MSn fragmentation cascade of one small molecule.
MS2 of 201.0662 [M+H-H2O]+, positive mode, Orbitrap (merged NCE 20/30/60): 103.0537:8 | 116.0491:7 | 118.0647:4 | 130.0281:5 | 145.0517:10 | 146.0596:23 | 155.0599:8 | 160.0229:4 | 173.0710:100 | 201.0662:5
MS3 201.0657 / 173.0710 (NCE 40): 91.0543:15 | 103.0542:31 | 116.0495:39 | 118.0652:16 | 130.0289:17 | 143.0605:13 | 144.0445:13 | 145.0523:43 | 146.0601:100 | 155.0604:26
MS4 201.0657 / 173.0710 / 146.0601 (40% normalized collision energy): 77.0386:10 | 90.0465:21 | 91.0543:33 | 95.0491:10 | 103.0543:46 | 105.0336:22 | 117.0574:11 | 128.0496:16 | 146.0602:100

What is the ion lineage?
C11H9N2O2+, minus CO gives C10H9N2O+, minus CHN gives C9H8NO+
What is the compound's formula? C11H10N2O3
Please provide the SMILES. Cc1nn(CC(=O)O)c(=O)c2ccccc12
